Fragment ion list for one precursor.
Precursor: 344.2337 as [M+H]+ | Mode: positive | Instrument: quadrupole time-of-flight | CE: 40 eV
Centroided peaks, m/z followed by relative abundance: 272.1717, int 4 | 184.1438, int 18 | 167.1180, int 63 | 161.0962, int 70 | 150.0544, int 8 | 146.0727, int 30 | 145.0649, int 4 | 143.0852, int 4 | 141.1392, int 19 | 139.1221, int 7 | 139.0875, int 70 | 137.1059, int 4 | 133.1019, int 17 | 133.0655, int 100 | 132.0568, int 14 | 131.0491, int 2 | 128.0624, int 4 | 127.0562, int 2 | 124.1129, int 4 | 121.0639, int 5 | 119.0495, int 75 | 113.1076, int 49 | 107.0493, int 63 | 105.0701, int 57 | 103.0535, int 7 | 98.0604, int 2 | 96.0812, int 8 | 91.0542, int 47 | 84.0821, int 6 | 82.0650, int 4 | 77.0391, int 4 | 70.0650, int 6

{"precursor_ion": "C20H30N3O2+", "fragments": "161.0962 C11H13O+; 139.0875 C7H11N2O+; 133.0655 C9H9O+; 119.0495 C8H7O+; 107.0493 C7H7O+", "formula": "C20H29N3O2", "rdbe": "8", "name": "N-[(2-cyclobutoxyphenyl)methyl]-[1,3'-bipyrrolidine]-1'-carboxamide", "smiles": "O=C(NCc1ccccc1OC1CCC1)N1CCC(N2CCCC2)C1"}
